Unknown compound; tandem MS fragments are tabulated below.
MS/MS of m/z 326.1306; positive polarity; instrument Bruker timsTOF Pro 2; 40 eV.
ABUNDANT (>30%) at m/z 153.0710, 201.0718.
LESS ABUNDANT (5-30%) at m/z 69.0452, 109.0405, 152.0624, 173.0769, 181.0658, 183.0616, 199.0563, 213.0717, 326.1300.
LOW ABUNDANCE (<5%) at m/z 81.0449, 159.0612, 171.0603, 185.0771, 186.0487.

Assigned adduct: [M+H]+. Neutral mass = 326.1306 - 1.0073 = 325.1233 Da.
Got 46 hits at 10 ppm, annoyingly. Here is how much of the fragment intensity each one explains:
C9H18F2N7O2P +1.7 ppm, 100%
C18H16FN3O2 +2.1 ppm, 100%
C8H14F3N9O2 +3.3 ppm, 100%
C10H20FN5O4S +4.1 ppm, 97%
C11H13F2N9O +6.8 ppm, 100%
Spectrum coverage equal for C18H16FN3O2 and C8H14F3N9O2. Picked C18H16FN3O2, +2.1 ppm, RDBE 12.
Which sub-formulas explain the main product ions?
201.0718 C13H10FO+, loss of C5H7N3O
199.0563 C13H8FO+, loss of C5H9N3O
183.0616 C13H8F+, loss of C5H9N3O2
173.0769 C12H10F+, loss of C6H7N3O2
81.0449 C4H5N2+, loss of C14H12FNO2
69.0452 C3H5N2+, loss of C15H12FNO2
Fragment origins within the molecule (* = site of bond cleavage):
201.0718 *Cc1ccccc1Oc1ccccc1F
199.0563 *Cc1ccccc1Oc1ccccc1F
81.0449 *Cn1ccnc1
69.0452 *n1ccnc1
Pretty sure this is O=C(Cn1ccnc1)NCc1ccccc1Oc1ccccc1F - formula checks out as C18H16FN3O2.
